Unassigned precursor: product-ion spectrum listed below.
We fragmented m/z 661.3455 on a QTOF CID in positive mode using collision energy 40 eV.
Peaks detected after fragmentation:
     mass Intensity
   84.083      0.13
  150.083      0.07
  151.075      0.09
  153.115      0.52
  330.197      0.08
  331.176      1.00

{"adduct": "[2M+H]+", "formula": "C17H22N4O3", "smiles": "COc1ccc(CC(=O)N2CCCCC2c2nc[nH]n2)cc1OC", "name": "2-(3,4-dimethoxyphenyl)-1-[2-(1H-1,2,4-triazol-3-yl)piperidin-1-yl]ethan-1-one"}
